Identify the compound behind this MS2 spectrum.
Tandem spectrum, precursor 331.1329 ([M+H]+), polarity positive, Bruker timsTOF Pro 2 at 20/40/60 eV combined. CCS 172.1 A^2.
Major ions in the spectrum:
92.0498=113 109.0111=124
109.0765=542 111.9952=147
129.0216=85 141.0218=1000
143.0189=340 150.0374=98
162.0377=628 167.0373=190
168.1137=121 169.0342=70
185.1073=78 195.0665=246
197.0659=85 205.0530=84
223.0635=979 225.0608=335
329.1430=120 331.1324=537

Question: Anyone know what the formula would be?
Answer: C17H19ClN4O
Question: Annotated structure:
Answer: Cc1ccnc(NC(=O)C2CCN(c3ncccc3Cl)CC2)c1
